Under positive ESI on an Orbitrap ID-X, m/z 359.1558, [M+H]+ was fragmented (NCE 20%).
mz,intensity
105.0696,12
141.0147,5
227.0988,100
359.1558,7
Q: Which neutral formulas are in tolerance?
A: C12H24F2N4O4S (-0.3 ppm), C20H20F2N2O2 (-2.1 ppm), C12H28Cl2N6S (+3.4 ppm), C26H18N2 (+4.3 ppm); 39 CHNOPSFCl formulas within 5 ppm
Q: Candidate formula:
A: C20H20F2N2O2
Q: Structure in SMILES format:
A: Cc1ccc(CC(=O)N2CCN(C(=O)c3ccc(F)cc3F)CC2)cc1
